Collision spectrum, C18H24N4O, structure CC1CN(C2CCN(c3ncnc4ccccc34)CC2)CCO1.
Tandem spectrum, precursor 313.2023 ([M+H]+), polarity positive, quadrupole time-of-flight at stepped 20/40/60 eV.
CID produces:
Peak m/z     RA           label
313.2030     88.5         C18H25N4O+
212.1188     12.4         C13H14N3+
183.1495     8.7          C10H19N2O+
158.0719     100.0        C9H8N3+
157.0640     10.4
154.1231     6.3          C9H16NO+
140.1077     10.4         C8H14NO+
131.0610     42.2         C8H7N2+
129.0452     7.4          C8H5N2+
128.1072     4.1          C7H14NO+
104.0498     3.5
